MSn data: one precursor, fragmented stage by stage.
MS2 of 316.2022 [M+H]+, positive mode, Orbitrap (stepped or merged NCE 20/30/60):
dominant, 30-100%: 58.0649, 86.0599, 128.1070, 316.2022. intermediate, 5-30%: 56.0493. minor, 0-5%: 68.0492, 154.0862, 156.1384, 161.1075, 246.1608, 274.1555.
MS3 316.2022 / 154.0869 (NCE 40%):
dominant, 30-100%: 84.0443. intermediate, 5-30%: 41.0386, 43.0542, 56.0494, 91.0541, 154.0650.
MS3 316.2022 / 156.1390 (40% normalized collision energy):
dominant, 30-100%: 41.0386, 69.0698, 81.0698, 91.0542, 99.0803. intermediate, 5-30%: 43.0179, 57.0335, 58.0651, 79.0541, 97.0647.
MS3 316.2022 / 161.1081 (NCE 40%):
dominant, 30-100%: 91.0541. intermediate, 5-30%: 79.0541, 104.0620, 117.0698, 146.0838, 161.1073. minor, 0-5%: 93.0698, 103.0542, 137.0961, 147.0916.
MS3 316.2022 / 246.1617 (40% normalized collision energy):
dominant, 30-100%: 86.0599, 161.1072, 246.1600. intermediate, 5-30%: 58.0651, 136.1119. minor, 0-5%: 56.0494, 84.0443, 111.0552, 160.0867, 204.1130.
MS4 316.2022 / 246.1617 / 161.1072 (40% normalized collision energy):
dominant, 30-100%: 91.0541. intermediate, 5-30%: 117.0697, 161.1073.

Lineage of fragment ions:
C18H26N3O2+, minus C8H13NO2 gives C10H13N2+
Question: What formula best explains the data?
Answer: C18H25N3O2
Question: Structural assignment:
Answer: CC(C)c1ccc(-c2noc(C3CN(C(C)C)CCO3)n2)cc1
